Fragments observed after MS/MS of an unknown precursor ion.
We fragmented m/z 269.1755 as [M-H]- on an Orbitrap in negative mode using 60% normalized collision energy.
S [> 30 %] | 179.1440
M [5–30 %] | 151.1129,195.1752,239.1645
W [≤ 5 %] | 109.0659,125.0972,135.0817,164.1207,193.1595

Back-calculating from [M-H]-, 269.1755 + 1.0073 yields a neutral mass of 270.1828 Da.
Note: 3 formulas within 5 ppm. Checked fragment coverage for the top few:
C15H26O4 -1.2 ppm, 100%
C16H27FS +3.8 ppm, 0%
C8H23FN6O3 +4.5 ppm, 92%
Evidence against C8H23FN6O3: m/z 195.1752 is matched only by C13H23O- from C15H26O4.
Fragment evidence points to C15H26O4; deviation -1.2 ppm, 3 rings plus double bonds.
Taking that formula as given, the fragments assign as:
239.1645 C14H23O3-, loss of formaldehyde (CH2O)
195.1752 C13H23O-, loss of C2H2O3
179.1440 C12H19O-, loss of C3H6O3
164.1207 C11H16O-, loss of C4H9O3
151.1129 C10H15O-, loss of C5H10O3
Verdict: CC1CCC2C(C)(C)CC(C)(CO)C2(O)C1C(=O)O (formula C15H26O4).
Can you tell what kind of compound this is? Monoterpenoids
